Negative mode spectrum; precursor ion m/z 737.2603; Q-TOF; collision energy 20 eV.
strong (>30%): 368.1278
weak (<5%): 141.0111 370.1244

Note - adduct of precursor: [2M-H]-
Formula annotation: C18H24ClNO5
What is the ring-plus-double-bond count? 7
SMILES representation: O=C(O)CCN(C(=O)C(C)Oc1ccc(Cl)c(C)c1)C1CCOCC1
